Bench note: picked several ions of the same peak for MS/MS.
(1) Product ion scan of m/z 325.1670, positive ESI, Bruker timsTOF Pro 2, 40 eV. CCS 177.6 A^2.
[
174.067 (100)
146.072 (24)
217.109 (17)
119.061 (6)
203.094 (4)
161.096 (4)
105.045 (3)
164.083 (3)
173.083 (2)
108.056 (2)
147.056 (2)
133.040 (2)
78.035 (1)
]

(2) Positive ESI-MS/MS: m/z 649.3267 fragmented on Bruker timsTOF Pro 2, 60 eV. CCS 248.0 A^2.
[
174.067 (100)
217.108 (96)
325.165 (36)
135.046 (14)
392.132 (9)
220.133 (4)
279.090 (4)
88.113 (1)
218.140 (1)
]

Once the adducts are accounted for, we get 324.1597 from 325.1670 as [M+H]+, 324.1597 from 649.3267 as [2M+H]+.
- Deduce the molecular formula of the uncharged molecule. C18H20N4O2
- Annotate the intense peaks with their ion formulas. from the [2M+H]+ precursor, 325.165 C18H21N4O2+, 217.108 C11H13N4O+, 174.067 C9H8N3O+
- Structure, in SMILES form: Cc1cccc(OCCNC(=O)c2cnc3cc(C)nn3c2C)c1
